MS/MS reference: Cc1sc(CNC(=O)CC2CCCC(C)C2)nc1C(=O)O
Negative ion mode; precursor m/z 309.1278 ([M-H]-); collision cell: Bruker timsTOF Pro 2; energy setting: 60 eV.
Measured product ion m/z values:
- 30-100%: 70.9838; 97.9943; 127.0341 [C5H7N2S-]
- 5-30%: 112.0106 [C4H4N2S-]
- 0-5%: 93.0342 [C6H5O-]; 100.0251; 112.9918
CCS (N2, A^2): 177.4
